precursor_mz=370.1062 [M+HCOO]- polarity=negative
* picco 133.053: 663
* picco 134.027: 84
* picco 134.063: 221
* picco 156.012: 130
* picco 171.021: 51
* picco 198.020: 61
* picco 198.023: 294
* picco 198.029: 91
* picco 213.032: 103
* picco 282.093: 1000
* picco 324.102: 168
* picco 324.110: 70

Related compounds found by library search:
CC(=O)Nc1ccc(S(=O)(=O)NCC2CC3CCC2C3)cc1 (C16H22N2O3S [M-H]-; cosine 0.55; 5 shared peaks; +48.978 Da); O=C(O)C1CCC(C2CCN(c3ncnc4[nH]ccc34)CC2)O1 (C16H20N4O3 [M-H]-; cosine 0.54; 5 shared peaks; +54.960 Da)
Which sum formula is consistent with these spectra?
C14H19N3O4S
Interpreted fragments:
282.093 C12H16N3O3S-, 198.023 C8H8NO3S-, 133.053 C8H7NO-
Neutral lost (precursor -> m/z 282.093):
C3H4O3
Can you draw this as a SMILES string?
CC(=O)Nc1ccc(S(=O)(=O)N2CCC(C(N)=O)CC2)cc1
Instrument:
Bruker timsTOF Pro 2
CE:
40 eV
